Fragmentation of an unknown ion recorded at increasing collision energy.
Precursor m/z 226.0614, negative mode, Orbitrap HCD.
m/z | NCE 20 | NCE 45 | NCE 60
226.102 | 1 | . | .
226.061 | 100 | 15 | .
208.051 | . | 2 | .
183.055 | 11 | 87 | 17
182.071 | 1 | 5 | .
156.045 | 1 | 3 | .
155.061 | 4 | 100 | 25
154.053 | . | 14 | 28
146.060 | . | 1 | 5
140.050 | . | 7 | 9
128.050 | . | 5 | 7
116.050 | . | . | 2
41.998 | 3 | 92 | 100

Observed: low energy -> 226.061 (C12H8N3O2-) base peak; high energy -> 41.998 (CNO-) base peak.
Adduct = [M-H]-
Fragments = 183.055 C11H7N2O-; 155.061 C10H7N2-; 154.053 C10H6N2-; 41.998 CNO-
Formula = C12H9N3O2
Name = 5-[(1H-indol-3-yl)methylidene]imidazolidine-2,4-dione
Smiles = O=c1[nH]c(O)c(C=C2C=Nc3ccccc32)[nH]1
